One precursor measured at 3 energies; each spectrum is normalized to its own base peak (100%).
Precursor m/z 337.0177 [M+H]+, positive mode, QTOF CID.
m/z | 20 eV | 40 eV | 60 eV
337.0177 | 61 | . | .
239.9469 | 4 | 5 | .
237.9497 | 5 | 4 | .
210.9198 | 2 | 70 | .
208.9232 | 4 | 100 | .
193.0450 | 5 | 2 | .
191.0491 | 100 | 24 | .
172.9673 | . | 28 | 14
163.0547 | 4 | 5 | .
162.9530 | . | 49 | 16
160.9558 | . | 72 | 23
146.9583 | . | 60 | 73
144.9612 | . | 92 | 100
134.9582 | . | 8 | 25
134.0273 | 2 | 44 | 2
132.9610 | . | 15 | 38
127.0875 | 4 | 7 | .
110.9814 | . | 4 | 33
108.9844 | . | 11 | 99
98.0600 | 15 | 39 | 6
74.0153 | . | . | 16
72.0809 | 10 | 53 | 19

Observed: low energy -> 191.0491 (C6H11N2O3S+) base peak; high energy -> 144.9612 (C6H3Cl2+) base peak.
Fragment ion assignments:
208.9232 C6H3Cl2O2S+, 191.0491 C6H11N2O3S+, 144.9612 C6H3Cl2+, 108.9844 C6H2Cl+, 98.0600 C5H8NO+, 74.0153 C6H2+, 72.0809 C4H10N+
Formula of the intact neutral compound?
C12H14Cl2N2O3S
Inferred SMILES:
O=C(CNS(=O)(=O)c1c(Cl)cccc1Cl)N1CCCC1
